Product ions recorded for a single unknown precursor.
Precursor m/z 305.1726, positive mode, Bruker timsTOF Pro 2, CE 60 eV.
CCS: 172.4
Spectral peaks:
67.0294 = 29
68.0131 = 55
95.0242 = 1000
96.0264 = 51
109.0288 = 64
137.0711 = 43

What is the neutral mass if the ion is [M+H]+? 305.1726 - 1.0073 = 304.1653 Da.
Elemental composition C14H20N6O2 (+1.8 ppm, RDBE 8), picked from 23 formulas within 10 ppm.
Annotated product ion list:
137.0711 C7H9N2O+, loss of C7H12N4O
109.0288 C6H5O2+, loss of C8H16N6
95.0242 C4H3N2O+, loss of C10H18N4O
Everything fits COC1CC(c2ncn[nH]2)N(C(=O)c2cn(C(C)C)cn2)C1, a C14H20N6O2 molecule.
